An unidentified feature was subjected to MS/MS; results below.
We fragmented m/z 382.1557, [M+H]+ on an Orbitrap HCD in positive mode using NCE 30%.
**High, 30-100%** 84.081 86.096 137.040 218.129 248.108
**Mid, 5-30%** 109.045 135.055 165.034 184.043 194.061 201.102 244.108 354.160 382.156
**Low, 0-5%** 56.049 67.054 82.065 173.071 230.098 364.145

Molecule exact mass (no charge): 381.1489. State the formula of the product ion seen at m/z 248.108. C14H15FNO2+. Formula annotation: C21H20FN3O3. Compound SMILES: c12ccccc1[nH]c(=O)n2C1CCN(C(=O)C2Cc3cc(F)ccc3O2)CC1.
